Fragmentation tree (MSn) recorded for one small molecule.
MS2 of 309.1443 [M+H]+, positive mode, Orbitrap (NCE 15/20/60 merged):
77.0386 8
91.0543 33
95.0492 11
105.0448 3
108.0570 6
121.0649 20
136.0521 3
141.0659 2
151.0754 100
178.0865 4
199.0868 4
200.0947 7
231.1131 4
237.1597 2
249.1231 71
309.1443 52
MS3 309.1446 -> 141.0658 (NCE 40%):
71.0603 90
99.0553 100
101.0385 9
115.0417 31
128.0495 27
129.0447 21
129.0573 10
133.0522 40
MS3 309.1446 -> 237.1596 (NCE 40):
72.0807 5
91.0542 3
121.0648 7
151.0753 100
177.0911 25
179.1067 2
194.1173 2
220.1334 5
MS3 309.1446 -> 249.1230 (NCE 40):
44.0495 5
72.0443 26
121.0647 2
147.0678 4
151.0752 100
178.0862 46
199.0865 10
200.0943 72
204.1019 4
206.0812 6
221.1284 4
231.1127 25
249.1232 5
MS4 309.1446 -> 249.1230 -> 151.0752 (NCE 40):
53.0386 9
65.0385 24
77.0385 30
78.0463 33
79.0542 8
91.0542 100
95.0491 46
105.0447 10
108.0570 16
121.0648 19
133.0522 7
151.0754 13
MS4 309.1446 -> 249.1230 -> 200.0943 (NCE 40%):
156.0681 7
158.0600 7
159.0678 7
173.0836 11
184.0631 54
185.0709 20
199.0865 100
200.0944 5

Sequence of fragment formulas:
C15H21N2O5+ -(C9H12O3)-> C6H9N2O2+
C15H21N2O5+ -(C2O3)-> C13H21N2O2+
C15H21N2O5+ -(C2H4O2)-> C13H17N2O3+ -(C4H6N2O)-> C9H11O2+
C15H21N2O5+ -(C2H4O2)-> C13H17N2O3+ -(CH5O2)-> C12H12N2O+
Determine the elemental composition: C15H20N2O5. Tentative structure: COc1cc(CN2CCNC(=O)C2CC(=O)O)cc(OC)c1.
